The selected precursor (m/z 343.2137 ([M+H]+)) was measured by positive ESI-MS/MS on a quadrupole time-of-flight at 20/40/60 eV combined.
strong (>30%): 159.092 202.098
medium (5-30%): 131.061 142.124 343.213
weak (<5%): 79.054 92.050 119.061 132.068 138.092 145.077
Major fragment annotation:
202.098 C11H12N3O+; 159.092 C10H11N2+; 142.124 C8H16NO+; 131.061 C8H7N2+
Identify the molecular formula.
C19H26N4O2
Propose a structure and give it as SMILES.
O=C(NCCCc1nc2ccccc2[nH]1)N1CCC2(CCOCC2)C1
